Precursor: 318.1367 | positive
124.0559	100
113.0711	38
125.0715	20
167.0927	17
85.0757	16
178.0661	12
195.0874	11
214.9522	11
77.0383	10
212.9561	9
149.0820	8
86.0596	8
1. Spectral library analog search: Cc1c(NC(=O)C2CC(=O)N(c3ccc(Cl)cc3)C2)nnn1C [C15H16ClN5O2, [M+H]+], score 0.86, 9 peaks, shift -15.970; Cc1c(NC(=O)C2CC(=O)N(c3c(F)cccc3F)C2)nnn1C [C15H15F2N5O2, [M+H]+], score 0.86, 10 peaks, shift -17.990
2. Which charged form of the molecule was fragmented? [M+H]+
3. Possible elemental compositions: C12H25F2NO2S2 (-0.2 ppm), C17H20ClN3O (-0.2 ppm), C9H22Cl2FN7 (-1.1 ppm), C15H16FN5O2 (+2.0 ppm), C11H22ClF2N3O3 (-7.4 ppm); 43 CHNOPSFCl formulas within 10 ppm
4. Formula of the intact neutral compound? C15H16FN5O2
5. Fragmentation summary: 195.0874 C8H11N4O2+, 178.0661 C10H9FNO+, 167.0927 C7H11N4O+, 149.0820 C7H9N4+, 124.0559 C7H7FN+, 86.0596 C4H8NO+, 85.0757 C4H9N2+, 77.0383 C6H5+
6. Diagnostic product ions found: 77.0383 = phenyl
7. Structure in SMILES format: Cc1c(NC(=O)C2CC(=O)N(c3ccccc3F)C2)nnn1C
8. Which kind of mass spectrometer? Bruker timsTOF Pro 2
9. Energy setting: 40 eV
10. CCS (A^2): 170.6
